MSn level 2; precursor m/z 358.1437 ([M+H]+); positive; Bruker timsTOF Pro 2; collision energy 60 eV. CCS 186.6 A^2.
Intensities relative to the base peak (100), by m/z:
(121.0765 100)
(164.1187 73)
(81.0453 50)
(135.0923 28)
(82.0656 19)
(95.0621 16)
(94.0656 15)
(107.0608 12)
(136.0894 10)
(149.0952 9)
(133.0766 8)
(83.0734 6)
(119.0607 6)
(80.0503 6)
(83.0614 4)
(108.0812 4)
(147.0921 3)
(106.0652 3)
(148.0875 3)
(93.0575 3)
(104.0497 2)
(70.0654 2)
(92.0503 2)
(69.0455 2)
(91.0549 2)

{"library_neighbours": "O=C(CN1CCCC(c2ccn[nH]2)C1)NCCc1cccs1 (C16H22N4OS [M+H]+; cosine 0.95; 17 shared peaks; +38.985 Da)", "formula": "C18H20ClN5O", "fragments": "164.1187 C9H14N3+; 121.0765 C7H9N2+; 81.0453 C4H5N2+", "smiles": "Clc1cccc(-c2noc(CCN3CCCC(c4ccn[nH]4)C3)n2)c1"}
